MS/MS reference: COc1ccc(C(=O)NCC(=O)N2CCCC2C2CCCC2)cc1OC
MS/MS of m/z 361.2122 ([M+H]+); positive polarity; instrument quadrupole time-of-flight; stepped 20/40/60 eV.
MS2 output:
mz,intensity,formula
77.039,54,C6H5+
79.055,34,C6H7+
81.070,79,C6H9+
94.042,34,C6H6O+
109.065,25,C7H9O+
122.037,51,C7H6O2+
123.117,35,C9H15+
137.060,122,C8H9O2+
140.144,835,C9H18N+
165.056,999,C9H9O3+
222.077,161,C11H12NO4+
361.213,22,C20H29N2O4+
CCS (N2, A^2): 196.1
